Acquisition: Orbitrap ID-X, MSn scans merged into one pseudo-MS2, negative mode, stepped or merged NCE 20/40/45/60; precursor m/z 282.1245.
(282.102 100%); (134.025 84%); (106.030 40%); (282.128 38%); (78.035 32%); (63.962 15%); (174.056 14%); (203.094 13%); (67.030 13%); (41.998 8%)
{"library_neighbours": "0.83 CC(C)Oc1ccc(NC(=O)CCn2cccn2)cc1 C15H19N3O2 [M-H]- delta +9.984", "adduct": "[M-H]-", "formula": "C16H17N3O2", "fragments": "203.094 C12H13NO2-, 174.056 C10H8NO2-, 134.025 C7H4NO2-, 106.030 C6H4NO-, 78.035 C5H4N-, 67.030 C3H3N2-, 41.998 CNO-", "groups": "amide, benzene ring", "smiles": "O=C(Nc1ccc(Oc2cnccn2)cc1)C1CCCC1"}
